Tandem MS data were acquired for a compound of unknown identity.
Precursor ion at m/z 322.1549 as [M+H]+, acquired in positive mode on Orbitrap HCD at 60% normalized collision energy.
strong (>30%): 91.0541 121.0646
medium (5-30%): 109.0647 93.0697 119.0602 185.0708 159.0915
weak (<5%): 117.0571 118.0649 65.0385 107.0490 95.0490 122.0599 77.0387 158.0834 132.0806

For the [M+H]+ case the neutral comes to 322.1549 - 1.0073 = 321.1476 Da.
Mass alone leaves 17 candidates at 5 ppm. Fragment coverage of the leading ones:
C19H19N3O2 -0.3 ppm, 100%
C9H17F2N9O2 +0.9 ppm, 100%
C16H20FN3O3 -3.9 ppm, 100%
C12H16FN9O +4.5 ppm, 100%
Coverage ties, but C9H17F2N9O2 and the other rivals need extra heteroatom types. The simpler C19H19N3O2 is right (-0.3 ppm; RDBE 12).
Peak-by-peak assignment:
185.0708 C11H9N2O+, loss of C8H11NO
159.0915 C10H11N2+, loss of C9H9NO2
121.0646 C8H9O+, loss of C11H11N3O
117.0571 C8H7N+, loss of C11H13N2O2
109.0647 C7H9O+, loss of C12H11N3O
93.0697 C7H9+, loss of C12H11N3O2
91.0541 C7H7+, loss of C12H13N3O2; benzyl/tropylium
Structural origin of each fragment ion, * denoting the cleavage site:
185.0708 *C(=O)c1cc(C)nn1-c1ccccc1
159.0915 *c1cc(C)nn1-c1ccccc1
121.0646 *Cc1ccccc1OC
109.0647 *c1ccccc1OC
Formula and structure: C19H19N3O2; COc1ccccc1CNC(=O)c1cc(C)nn1-c1ccccc1
